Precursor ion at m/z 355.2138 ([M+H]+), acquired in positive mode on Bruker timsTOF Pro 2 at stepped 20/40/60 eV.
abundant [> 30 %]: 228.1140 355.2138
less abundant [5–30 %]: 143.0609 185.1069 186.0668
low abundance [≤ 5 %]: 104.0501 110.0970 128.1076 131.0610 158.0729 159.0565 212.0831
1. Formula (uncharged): C20H26N4O2
2. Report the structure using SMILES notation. CC(C)c1c(NC(=O)NC23CC2COC3(C)C)cnn1-c1ccccc1
3. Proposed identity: 3-{2,2-dimethyl-3-oxabicyclo[3.1.0]hexan-1-yl}-1-[1-phenyl-5-(propan-2-yl)-1H-pyrazol-4-yl]urea
